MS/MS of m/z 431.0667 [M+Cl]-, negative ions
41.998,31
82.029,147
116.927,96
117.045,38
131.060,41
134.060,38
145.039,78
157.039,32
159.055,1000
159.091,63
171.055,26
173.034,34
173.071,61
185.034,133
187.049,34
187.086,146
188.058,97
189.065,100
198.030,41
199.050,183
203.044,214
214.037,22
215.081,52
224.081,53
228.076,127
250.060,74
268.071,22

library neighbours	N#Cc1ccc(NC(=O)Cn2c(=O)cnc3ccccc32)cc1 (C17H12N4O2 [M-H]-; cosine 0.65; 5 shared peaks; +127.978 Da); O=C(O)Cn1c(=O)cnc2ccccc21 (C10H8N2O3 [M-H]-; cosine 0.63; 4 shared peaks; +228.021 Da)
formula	C20H17ClN4O3
smiles	O=C(Cn1c(=O)cnc2cc(C(=O)NC3CC3)ccc21)Nc1ccc(Cl)cc1
instrument	Orbitrap ID-X
collision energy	NCE 60%
